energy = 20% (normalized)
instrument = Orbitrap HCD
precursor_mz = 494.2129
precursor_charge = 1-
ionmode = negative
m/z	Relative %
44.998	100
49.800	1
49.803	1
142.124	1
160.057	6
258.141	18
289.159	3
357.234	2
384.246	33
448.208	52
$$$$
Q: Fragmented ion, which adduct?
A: [M+HCOO]-
Q: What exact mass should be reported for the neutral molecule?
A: 449.2148
Q: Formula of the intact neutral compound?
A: C23H32FN3O3S
Q: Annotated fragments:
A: 448.208 C23H31FN3O3S-; 384.246 C23H31FN3O-; 258.141 C15H17FN3-; 160.057 C10H7FN-
Q: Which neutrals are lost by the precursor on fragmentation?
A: CH2O2 (formic acid from the adduct) to 448.208
Q: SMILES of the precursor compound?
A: CCCC(CCC)C(=O)N1CCCN(C2=NS(=O)(=O)C(c3ccc(F)cc3)=C2C)CC1
Q: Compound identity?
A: 1-{4-[5-(4-FLUOROPHENYL)-4-METHYL-1,1-DIOXIDO-3-ISOTHIAZOLYL]-1,4-DIAZEPAN-1-YL}-2-PROPYL-1-PENTANONE
